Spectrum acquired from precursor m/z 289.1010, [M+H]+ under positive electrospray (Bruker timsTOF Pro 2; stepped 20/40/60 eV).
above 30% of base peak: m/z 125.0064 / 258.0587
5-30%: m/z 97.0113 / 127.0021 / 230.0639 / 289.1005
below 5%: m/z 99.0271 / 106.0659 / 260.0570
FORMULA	C15H16N2O2S
SMILES	c1(NC(=O)c2sccc2C)ccc(CC(=O)NC)cc1
NAME	3-methyl-N-{4-[(methylcarbamoyl)methyl]phenyl}thiophene-2-carboxamide
